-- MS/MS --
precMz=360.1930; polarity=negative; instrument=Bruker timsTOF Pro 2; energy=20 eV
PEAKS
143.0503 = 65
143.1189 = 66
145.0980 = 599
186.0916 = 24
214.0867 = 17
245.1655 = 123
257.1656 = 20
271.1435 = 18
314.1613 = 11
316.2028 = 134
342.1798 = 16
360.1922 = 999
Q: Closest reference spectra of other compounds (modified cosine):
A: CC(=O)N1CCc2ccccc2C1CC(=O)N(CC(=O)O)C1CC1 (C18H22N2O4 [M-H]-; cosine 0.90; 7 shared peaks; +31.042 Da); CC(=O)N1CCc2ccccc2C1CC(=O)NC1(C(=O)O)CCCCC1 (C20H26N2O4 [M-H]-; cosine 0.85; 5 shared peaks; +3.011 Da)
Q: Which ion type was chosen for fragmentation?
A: [M-H]-
Q: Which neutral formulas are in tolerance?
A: C10H29FN7O4P (0.0 ppm), C19H27N3O4 (+0.3 ppm), C12H27N9O2S (-1.6 ppm), C12H24F5N7 (-2.9 ppm), C13H29F2N3O6 (-6.0 ppm); 36 CHNOPSFCl formulas within 10 ppm
Q: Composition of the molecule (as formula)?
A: C19H27N3O4
Q: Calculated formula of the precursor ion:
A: C19H26N3O4-
Q: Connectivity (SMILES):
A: CC(=O)N1CCc2ccccc2C1CC(=O)N(CCN(C)C)CC(=O)O
